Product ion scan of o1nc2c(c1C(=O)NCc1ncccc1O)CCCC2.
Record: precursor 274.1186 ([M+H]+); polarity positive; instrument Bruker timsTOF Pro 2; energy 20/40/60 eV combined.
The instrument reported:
mz: [274.119, 256.109, 167.082, 150.055, 139.087, 122.060, 112.075, 108.045, 96.081, 94.065, 81.033, 80.050, 80.013, 77.039, 67.055]
I: [100, 6, 42, 7, 4, 16, 3, 94, 3, 7, 3, 26, 9, 3, 3]
Ion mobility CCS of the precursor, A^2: 166.8
